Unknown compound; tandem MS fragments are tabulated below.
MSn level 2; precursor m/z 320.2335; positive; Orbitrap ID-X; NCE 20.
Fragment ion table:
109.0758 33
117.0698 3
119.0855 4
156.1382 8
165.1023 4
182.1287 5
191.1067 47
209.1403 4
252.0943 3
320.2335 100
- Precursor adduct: [M+H]+
- Neutral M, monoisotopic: 319.2260
- Ion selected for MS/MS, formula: C18H30N3O2+
- Fragment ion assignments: 209.1403 C12H19NO2+; 191.1067 C12H15O2+; 182.1287 C9H16N3O+; 156.1382 C9H18NO+; 109.0758 C6H9N2+
- Determine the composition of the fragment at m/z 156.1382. C9H18NO+
- what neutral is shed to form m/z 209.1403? C6H11N2
- Which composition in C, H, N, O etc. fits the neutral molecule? C18H29N3O2
- Rings/DBs: 6
- List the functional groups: amide, pyrazole
- Output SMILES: Cc1n[nH]c(C)c1CC(C)C(=O)NC1CCCC12CCOCC2
